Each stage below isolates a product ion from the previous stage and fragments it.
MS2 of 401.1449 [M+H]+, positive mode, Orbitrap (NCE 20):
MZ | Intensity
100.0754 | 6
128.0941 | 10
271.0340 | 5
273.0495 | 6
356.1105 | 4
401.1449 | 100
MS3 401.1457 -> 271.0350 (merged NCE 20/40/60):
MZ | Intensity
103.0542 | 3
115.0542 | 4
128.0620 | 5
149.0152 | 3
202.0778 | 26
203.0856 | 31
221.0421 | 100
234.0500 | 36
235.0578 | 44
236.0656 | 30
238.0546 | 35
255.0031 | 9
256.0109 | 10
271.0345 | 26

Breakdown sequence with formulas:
C22H26ClN2OS+ -(C6H14N2O)-> C16H12ClS+
1. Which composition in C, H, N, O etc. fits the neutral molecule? C22H25ClN2OS
2. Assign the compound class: 1-benzothiopyrans
3. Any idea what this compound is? Zuclopenthixol
4. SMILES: OCCN1CCN(CCC=C2c3ccccc3Sc3ccc(Cl)cc32)CC1
